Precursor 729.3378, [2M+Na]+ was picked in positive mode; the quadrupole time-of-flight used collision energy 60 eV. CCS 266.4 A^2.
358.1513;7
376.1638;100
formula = C20H23N3O3
precursor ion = C40H46N6NaO6+
fragments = 376.1638 C20H23N3NaO3+
